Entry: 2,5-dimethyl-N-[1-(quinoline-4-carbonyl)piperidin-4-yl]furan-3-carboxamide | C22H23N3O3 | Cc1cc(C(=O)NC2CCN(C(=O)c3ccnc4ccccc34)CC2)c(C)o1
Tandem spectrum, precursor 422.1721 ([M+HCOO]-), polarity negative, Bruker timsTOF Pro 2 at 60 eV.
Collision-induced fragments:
m_z 79.0188, I 12; m_z 95.0504, I 49; m_z 120.0448, I 20; m_z 121.0287, I 6; m_z 121.0511, I 27; m_z 122.0252, I 100; m_z 128.0501, I 84; m_z 130.0322, I 26; m_z 150.0924, I 17; m_z 224.0838, I 8
